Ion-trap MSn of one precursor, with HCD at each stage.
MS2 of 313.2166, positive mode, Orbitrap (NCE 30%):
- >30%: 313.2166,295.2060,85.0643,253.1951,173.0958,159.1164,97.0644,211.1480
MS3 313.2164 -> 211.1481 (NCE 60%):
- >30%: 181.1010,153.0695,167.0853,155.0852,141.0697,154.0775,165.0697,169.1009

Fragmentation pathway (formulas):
C21H29O2+ -(C5H10O2)-> C16H19+
{"adduct": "[M+H]+", "formula": "C21H28O2", "class": "Lipids and lipid-like molecules > Steroids and steroid derivatives > Pregnane steroids", "smiles": "CC(=O)C1CCC2C3C=CC4=CC(=O)CCC4(C)C3CCC12C", "name": "Pregna-4,6-diene-3,20-dione"}
